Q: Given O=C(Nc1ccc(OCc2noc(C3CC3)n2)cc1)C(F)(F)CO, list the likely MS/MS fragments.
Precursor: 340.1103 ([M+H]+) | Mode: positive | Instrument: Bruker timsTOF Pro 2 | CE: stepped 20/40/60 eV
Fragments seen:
272.0846 100 C11H12F2N3O3+
163.0744 16
340.1110 15 C15H16F2N3O4+
147.0554 12 C8H7N2O+
255.0579 12
119.0608 11
174.0670 8
162.0669 8
148.0445 6
69.0343 6
254.0742 4 C11H10F2N3O2+
231.0581 4
CCS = 248.3
